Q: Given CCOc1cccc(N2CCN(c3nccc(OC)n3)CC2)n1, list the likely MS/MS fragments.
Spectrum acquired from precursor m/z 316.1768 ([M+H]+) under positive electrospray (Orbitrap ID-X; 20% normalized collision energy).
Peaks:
316.1764   100 = C16H22N5O2+
152.0817   48 = C7H10N3O+
165.1022   11 = C9H13N2O+
191.1177   7 = C11H15N2O+
137.0709   4 = C7H9N2O+
288.1453   3 = C14H18N5O2+
125.0709   2
163.0865   2 = C9H11N2O+
